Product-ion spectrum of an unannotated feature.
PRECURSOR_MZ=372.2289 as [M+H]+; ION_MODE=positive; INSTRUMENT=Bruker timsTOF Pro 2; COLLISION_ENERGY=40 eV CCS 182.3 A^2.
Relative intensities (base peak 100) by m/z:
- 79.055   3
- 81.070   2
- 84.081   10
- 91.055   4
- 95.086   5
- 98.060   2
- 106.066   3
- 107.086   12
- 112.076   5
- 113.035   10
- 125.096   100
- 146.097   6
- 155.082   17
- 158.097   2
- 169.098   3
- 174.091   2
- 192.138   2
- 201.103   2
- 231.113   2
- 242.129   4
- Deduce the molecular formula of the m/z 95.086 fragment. C7H11+
- Neutral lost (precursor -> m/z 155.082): C14H19NO
- Any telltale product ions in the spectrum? 84.081 = tetrahydropyridinium (piperidine type)
- What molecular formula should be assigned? C21H29N3O3
- Give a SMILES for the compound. C=C(C)C1OCCC1CNC(=O)N(C)C1CCCN(c2ccccc2)C1=O
- Can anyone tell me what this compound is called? 1-methyl-1-(2-oxo-1-phenylpiperidin-3-yl)-3-{[2-(prop-1-en-2-yl)oxolan-3-yl]methyl}urea
